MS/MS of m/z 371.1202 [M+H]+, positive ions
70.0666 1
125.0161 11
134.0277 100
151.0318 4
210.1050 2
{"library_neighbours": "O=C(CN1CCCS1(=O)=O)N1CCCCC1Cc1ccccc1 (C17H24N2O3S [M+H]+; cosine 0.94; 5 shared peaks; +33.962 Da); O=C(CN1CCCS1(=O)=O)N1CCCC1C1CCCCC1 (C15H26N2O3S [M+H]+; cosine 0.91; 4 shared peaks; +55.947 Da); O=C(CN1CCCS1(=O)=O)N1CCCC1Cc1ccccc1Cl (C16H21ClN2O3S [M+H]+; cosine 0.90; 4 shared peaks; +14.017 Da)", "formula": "C17H23ClN2O3S", "precursor_ion": "C17H24ClN2O3S+", "fragments": "134.0277 C4H8NO2S+", "smiles": "O=C(CN1CCCS1(=O)=O)N1CCCCCC1c1ccc(Cl)cc1", "instrument": "Bruker timsTOF Pro 2", "collision_energy": "40 eV", "ccs": "185.8"}
